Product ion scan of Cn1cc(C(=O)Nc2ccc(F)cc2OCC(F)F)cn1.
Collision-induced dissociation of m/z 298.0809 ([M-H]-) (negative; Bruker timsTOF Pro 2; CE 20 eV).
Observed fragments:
Intense:
150.036 / 258.069 / 278.075
Moderate:
81.046 / 95.030 / 122.041 / 141.046 / 149.029 / 152.016 / 176.015 / 201.047 / 233.060
CCS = 162.7
